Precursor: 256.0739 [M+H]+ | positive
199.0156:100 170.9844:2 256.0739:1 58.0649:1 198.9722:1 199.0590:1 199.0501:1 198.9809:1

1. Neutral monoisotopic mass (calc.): 255.0662
2. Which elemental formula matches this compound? C12H14ClNO3
3. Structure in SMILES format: CCOc1cc(C(=O)NC2CC2)cc(Cl)c1O
4. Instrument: Orbitrap ID-X
5. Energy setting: NCE 15
